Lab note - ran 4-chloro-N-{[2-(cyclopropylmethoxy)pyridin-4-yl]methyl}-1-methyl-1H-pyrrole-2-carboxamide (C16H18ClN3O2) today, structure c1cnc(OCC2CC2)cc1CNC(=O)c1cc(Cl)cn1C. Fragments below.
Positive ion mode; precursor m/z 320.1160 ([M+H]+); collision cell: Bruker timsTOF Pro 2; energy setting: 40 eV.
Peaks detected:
STRONG (>30%)	142.0060 [C6H5ClNO+]
MEDIUM (5-30%)	80.0500 [C5H6N+] / 108.0447 [C6H6NO+] / 116.0268 [C5H7ClN+] / 123.0558 [C6H7N2O+] / 151.0509 [C7H7N2O2+] / 266.0697 [C12H13ClN3O2+]
WEAK (<5%)	114.0112 [C5H5ClN+] / 128.0267
Collision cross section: 179.6
